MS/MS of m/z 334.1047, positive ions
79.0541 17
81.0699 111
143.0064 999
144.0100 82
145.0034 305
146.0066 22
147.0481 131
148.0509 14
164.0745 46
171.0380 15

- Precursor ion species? [M+H]+
- What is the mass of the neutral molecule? 333.0966
- From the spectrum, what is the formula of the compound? C15H21ClFNO2S
- For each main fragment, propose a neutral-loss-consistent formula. 147.0481 C6H11O2S+; 143.0064 C7H5ClF+; 81.0699 C6H9+
- Give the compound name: 4-({[1-(3-chloro-2-fluorophenyl)propyl]amino}methyl)-1lambda6-thiane-1,1-dione
- Annotation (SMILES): CCC(NCC1CCS(=O)(=O)CC1)c1cccc(Cl)c1F
- Instrument: Bruker timsTOF Pro 2
- Which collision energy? 40 eV
- CCS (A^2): 175.5
